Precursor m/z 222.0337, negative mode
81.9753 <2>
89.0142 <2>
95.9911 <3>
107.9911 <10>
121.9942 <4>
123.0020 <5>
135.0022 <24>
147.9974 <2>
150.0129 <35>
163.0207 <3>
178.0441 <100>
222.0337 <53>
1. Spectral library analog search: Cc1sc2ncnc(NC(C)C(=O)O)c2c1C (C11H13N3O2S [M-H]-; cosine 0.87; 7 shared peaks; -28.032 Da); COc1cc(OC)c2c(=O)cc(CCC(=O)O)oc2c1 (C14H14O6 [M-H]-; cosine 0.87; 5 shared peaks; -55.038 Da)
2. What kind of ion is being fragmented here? [M-H]-
3. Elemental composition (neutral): C9H9N3O2S
4. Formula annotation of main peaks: 178.0441 C8H8N3S-; 163.0207 C7H5N3S-; 150.0129 C6H4N3S-; 135.0022 C6H3N2S-
5. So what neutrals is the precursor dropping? CO2 (carbon dioxide) to 178.0441
6. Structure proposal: n1cnc(NC(C)C(=O)O)c2ccsc12
7. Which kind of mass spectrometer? Orbitrap ID-X
8. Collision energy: NCE 20/30/60 merged
